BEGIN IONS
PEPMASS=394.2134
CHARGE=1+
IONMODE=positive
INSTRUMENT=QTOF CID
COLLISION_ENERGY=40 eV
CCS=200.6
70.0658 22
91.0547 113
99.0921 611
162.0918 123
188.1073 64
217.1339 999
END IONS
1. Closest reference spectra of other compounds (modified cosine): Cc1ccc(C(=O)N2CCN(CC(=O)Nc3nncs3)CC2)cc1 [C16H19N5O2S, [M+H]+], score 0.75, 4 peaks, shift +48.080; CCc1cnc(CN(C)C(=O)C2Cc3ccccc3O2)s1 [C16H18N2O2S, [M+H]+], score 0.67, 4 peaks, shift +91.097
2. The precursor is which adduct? [M+H]+
3. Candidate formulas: C23H27N3O3 (+2.2 ppm), C21H24FN7 (-4.1 ppm), C18H25F2N7O (-7.0 ppm), C20H28F5NO (-7.6 ppm); 61 CHNOPSFCl formulas within 10 ppm
4. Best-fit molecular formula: C23H27N3O3
5. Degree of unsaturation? 12
6. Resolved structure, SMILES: O=C(Cc1ccccc1)N1CCN(CCC(=O)N2CCOc3ccccc32)CC1
